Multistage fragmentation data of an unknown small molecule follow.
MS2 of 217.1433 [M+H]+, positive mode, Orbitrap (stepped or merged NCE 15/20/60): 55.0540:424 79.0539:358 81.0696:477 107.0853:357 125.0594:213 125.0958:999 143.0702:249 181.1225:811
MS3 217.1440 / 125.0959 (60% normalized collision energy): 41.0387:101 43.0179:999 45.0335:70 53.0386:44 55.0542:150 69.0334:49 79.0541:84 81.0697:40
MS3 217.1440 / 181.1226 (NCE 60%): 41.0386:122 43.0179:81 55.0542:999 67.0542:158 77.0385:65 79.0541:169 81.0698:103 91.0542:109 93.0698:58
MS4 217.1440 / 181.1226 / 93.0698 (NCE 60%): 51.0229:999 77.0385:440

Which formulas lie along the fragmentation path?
C11H21O4+, minus C3H8O3 gives C8H13O+
C11H21O4+, minus H4O2 gives C11H17O2+, minus C4H8O2 gives C7H9+
Formula	C11H20O4
Class	Organoheterocyclic compounds > Oxolanes
Smiles	CCC(O)CC1CCC(C(C)C(=O)O)O1
Name	Homononactinic acid
